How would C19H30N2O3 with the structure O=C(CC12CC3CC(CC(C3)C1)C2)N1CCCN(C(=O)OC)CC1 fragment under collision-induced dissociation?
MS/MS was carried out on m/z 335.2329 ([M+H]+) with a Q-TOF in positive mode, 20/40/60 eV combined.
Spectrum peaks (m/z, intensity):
>30%	135.117 [C10H15+] / 159.113 [C7H15N2O2+] / 335.234 [C19H31N2O3+]
5-30%	93.071 [C7H9+] / 99.056 [C4H7N2O+] / 99.092 [C5H11N2+] / 127.087 [C6H11N2O+] / 149.133 [C11H17+]
